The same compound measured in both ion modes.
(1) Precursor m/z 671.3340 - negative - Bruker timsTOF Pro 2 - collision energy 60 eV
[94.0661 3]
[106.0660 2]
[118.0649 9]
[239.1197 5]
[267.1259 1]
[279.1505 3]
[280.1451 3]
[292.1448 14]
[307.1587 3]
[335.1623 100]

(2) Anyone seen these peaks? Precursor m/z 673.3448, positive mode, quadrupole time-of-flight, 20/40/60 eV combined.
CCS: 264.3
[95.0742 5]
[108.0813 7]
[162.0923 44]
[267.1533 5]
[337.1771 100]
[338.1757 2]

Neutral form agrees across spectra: 336.1706 from 671.3340 as [2M-H]-; 336.1688 from 673.3448 as [2M+H]+.
FORMULA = C18H20N6O
FRAGMENTS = from the [2M+H]+ precursor, 337.1771 C18H21N6O+; 162.0923 C10H12NO+; 108.0813 C7H10N+; 95.0742 C6H9N+
SMILES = Cc1cc(C(=O)Nc2ccc(Cc3nnn[nH]3)cc2)c(C)n1C1CC1
